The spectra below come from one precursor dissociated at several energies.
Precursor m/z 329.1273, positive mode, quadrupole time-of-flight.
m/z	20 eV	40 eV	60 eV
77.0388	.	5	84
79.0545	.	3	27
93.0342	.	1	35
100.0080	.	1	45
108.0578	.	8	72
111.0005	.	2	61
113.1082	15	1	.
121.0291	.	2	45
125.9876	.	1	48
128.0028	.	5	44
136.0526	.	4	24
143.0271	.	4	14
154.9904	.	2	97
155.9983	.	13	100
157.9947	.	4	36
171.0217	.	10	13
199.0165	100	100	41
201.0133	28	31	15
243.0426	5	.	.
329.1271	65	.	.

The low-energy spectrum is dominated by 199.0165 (C9H8ClO3+), the high-energy spectrum by 155.9983 (C7H5ClO2+).
ADDUCT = [M+H]+
FRAGMENTS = 199.0165 C9H8ClO3+, 171.0217 C8H8ClO2+, 155.9983 C7H5ClO2+, 154.9904 C7H4ClO2+, 143.0271 C7H8ClO+, 128.0028 C6H5ClO+, 125.9876 C6H3ClO+, 121.0291 C7H5O2+
FORMULA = C15H21ClN2O4
SMILES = COc1cc(C(=O)N2CCN(CCO)CC2)cc(Cl)c1OC
NAME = 2-[4-(3-chloro-4,5-dimethoxybenzoyl)piperazin-1-yl]ethan-1-ol
